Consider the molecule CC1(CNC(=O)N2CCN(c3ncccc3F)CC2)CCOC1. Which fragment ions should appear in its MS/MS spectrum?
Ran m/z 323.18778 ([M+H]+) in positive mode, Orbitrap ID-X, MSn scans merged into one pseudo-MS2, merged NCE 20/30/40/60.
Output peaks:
Ion m/z	Height	label
208.08819	14.3	C10H11FN3O+
182.10893	26.2	C9H13FN3+
166.07753	19.6	C8H9FN3+
165.08228	4.1	C9H10FN2+
139.06660	100.0	C7H8FN2+
138.04623	5.9
119.06034	8.5	C7H7N2+
114.03495	19.9
113.05092	6.5	C5H6FN2+
112.05567	15.5
96.02437	12.4	C5H3FN+
76.01812	14.1	C5H2N+
70.02864	5.3	C3H4NO+
65.03854	3.1	C5H5+
51.02294	4.6	C4H3+
42.03386	3.9	C2H4N+
